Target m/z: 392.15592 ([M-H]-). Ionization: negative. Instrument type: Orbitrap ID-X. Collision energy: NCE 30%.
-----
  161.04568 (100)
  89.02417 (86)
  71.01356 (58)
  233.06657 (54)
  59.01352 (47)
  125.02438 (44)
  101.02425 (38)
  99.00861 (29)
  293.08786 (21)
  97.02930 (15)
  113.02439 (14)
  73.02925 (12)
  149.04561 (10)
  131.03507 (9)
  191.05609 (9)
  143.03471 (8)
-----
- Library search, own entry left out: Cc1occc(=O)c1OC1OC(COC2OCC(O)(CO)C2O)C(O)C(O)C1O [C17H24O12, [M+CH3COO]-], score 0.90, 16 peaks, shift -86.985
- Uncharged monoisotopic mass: 393.1635
- Formula: C16H27NO10
- Hallmark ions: 113.02439 = hexuronic-acid or hexose ring fragment, 59.01352 = acetate or sugar cross-ring ion
- What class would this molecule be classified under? Carbohydrates and carbohydrate conjugates
- Resolved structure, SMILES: CC(C)C(C#N)OC1OC(COC2OCC(O)(CO)C2O)C(O)C(O)C1O
